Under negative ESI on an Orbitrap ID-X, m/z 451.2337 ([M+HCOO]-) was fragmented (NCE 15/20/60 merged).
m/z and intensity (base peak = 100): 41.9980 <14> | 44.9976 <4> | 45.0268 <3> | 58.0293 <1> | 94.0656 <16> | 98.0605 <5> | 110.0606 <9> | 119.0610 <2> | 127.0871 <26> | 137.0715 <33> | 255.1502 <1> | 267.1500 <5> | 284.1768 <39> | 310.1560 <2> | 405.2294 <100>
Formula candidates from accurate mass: C23H34O6 (-0.1 ppm), C22H29F3N4 (+2.6 ppm), C16H31F5N4O2 (-3.0 ppm), C24H30N4O2 (-3.4 ppm), C17H35F4N2O2P (-4.3 ppm); 27 CHNOPSFCl formulas within 5 ppm. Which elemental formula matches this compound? C24H30N4O2. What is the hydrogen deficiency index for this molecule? 12. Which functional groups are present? amide, benzene ring, indole, piperidine. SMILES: Cc1ccc2[nH]cc(CCNC(=O)C3CCCN(C(=O)c4[nH]c(C)cc4C)C3)c2c1. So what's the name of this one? 1-(3,5-DIMETHYL-1H-PYRROLE-2-CARBONYL)-N-[2-(5-METHYL-1H-INDOL-3-YL)ETHYL]PIPERIDINE-3-CARBOXAMIDE.
